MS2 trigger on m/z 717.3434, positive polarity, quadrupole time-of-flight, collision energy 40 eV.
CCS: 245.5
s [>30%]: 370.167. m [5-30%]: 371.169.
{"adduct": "[2M+Na]+", "formula": "C17H25N5OS", "fragments": "370.167 C17H25N5NaOS+"}
